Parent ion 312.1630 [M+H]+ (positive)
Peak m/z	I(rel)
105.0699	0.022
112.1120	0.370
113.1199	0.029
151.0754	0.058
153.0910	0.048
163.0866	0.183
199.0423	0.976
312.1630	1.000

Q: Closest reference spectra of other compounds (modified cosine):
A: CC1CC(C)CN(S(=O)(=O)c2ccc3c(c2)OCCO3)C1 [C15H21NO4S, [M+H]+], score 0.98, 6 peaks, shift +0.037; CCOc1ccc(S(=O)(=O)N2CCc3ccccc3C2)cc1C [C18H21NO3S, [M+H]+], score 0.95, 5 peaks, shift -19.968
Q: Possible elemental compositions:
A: C16H25NO3S (+0.7 ppm), C14H27F2NS2 (+1.4 ppm), C13H23F2NO5 (+4.2 ppm); 12 CHNOPSFCl formulas within 5 ppm
Q: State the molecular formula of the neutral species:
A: C16H25NO3S
Q: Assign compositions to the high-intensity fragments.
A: 199.0423 C9H11O3S+; 112.1120 C7H14N+
Q: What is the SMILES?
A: COc1c(C)cc(S(=O)(=O)N2CC(C)CC(C)C2)cc1C
Q: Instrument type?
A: Orbitrap ID-X
Q: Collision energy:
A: 20% (normalized)
